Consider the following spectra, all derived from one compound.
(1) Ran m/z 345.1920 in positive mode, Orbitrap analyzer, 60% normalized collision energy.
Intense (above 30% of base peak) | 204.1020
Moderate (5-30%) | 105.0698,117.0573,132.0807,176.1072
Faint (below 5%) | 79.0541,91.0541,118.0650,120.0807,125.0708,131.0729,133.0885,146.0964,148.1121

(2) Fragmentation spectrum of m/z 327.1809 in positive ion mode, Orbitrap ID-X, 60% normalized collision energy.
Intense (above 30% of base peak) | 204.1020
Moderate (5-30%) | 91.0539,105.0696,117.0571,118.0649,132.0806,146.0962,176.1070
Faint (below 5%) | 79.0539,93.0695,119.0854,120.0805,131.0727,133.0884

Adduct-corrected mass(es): 344.1847 from 345.1920 as [M+H]+, 344.1842 from 327.1809 as [M+H-H2O]+.
FORMULA	C18H24N4O3
FRAGMENTS	from the [M+H]+ precursor, 204.1020 C12H14NO2+; 176.1072 C11H14NO+; 132.0807 C9H10N+; 117.0573 C8H7N+; 91.0541 C7H7+
SMILES	Cc1cc(C(=O)NCC(O)c2ccnn2C)ccc1N1CCOCC1
